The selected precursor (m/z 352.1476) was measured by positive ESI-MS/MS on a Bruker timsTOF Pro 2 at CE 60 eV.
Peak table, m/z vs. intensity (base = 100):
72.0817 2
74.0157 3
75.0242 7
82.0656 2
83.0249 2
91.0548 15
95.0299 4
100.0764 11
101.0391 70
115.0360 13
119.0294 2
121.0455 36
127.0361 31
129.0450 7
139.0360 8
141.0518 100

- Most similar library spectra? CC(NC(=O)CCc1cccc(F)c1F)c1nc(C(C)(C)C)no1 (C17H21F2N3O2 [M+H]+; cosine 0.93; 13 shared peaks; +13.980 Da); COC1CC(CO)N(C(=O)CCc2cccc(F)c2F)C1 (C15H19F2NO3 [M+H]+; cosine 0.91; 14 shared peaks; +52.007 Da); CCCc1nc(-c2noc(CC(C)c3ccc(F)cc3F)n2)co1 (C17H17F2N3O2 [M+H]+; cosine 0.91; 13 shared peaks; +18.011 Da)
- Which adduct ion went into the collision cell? [M+H]+
- Monoisotopic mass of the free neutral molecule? 351.1394
- Formulas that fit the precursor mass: C9H21ClF3N7O2 (+1.7 ppm), C17H19F2N3O3 (+2.5 ppm), C9H23F2N5O5S (+4.3 ppm), C13H23F5NO2P (+4.7 ppm), C14H26ClN3O3S (+5.6 ppm); 63 CHNOPSFCl formulas within 10 ppm
- Based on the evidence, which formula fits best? C17H19F2N3O3
- Fragment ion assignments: 141.0518 C8H7F2+; 127.0361 C7H5F2+; 115.0360 C6H5F2+; 101.0391 C8H5+; 91.0548 C7H7+
- Is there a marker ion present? 100.0764 = methylene-morpholinium, 91.0548 = benzyl/tropylium
- Inferred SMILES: Cc1noc(C2CN(C(=O)CCc3cccc(F)c3F)CC(C)O2)n1
